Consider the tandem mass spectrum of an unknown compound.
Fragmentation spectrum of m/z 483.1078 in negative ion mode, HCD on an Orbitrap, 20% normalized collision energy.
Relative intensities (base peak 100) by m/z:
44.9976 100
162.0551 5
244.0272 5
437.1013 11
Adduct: [M+HCOO]-
Formula: C22H19ClN4O4
Name: 2-{4-[(4-chloro-3-[1,3]oxazolo[4,5-b]pyridin-2-ylanilino)methyl]-2-methoxyphenoxy}acetamide
Smiles: COc1cc(CNc2ccc(Cl)c(-c3nc4ncccc4o3)c2)ccc1OCC(N)=O
